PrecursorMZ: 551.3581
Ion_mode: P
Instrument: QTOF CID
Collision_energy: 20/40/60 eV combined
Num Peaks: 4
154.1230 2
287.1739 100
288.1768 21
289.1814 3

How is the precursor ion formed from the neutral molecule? [2M+Na]+
What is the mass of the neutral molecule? 264.1838
Which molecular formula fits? C15H24N2O2
Q: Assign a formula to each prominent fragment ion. 287.1739 C15H24N2NaO2+
Compound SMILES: CCC1CCCN(C(=O)c2cc(C(C)C)on2)CC1
